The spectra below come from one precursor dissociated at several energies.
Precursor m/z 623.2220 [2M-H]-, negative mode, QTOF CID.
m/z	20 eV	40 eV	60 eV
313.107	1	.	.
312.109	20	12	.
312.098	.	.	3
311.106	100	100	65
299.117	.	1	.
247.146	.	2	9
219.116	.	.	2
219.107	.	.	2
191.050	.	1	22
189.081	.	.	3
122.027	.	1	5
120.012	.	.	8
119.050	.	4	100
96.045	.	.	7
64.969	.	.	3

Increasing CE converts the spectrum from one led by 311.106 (C14H19N2O4S-) to one led by 119.050 (C8H7O-).
- Formula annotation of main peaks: 311.106 C14H19N2O4S-; 191.050 C6H11N2O3S-; 119.050 C8H7O-
- Molecular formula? C14H20N2O4S
- Connectivity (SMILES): O=C(CN1CCCS1(=O)=O)N(C)C(C)c1cccc(O)c1
